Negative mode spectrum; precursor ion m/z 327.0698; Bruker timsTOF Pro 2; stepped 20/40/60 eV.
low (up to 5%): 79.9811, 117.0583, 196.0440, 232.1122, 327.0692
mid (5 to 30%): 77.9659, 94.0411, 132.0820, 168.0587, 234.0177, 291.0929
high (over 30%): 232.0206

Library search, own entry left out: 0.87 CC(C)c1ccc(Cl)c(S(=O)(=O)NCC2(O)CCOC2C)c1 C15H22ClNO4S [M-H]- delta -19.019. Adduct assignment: [M-H]-. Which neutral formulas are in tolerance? C12H22Cl2N2O2S (-2.5 ppm), C13H17ClN4O2S (+3.1 ppm), C8H17ClF4N4OS (+7.0 ppm), C14H9F5N4 (+7.1 ppm), C7H17F4N4O2PS (+7.6 ppm); 88 CHNOPSFCl formulas within 10 ppm. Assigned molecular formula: C13H17ClN4O2S. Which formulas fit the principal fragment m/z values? 291.0929 C13H15N4O2S-; 232.0206 C9H11ClNO2S-; 94.0411 C4H4N3-; 77.9659 NO2S-. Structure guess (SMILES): CC(C)c1ccc(Cl)c(S(=O)(=O)NC(C)c2nc[nH]n2)c1.
